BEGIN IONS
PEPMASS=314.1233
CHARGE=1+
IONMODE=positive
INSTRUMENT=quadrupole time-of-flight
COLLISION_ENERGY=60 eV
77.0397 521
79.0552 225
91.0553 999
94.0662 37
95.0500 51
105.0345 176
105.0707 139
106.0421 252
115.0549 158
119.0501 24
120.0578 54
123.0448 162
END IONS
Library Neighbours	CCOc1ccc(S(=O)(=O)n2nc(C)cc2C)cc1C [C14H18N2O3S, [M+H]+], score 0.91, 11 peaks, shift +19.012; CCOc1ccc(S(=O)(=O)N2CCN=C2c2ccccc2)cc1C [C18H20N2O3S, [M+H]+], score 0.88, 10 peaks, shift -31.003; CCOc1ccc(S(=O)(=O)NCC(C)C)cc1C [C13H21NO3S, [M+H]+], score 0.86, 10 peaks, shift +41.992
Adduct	[M+H]+
Formula	C15H20FNO3S
Smiles	CCOc1ccc(S(=O)(=O)N2CC3C(CF)C3C2)cc1C
